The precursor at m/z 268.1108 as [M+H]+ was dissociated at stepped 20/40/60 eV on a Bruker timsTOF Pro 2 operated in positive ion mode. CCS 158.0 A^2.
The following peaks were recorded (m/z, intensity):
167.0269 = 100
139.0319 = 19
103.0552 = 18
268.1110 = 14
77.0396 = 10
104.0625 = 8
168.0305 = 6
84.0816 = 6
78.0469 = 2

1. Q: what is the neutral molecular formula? C14H18ClNO2
2. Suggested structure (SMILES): Cc1cc(Cl)c(C(=O)N2CCCC2CO)cc1C
3. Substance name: [1-(2-chloro-4,5-dimethylbenzoyl)pyrrolidin-2-yl]methanol
